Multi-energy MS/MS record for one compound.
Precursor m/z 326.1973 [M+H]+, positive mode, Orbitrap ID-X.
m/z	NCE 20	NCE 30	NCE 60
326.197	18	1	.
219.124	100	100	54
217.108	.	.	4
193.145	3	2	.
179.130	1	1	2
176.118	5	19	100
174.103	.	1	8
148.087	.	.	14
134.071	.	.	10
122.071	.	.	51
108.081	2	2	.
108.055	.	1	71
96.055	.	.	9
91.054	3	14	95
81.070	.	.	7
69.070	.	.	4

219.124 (C11H15N4O+) dominates at low energy and 176.118 (C10H14N3+) at high energy.
{"fragments": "219.124 C11H15N4O+, 176.118 C10H14N3+, 148.087 C8H10N3+, 122.071 C6H8N3+, 108.055 C5H6N3+, 91.054 C7H7+", "formula": "C18H23N5O", "smiles": "O=C(NCc1ccccc1)NCC1CCN(c2ncccn2)CC1"}
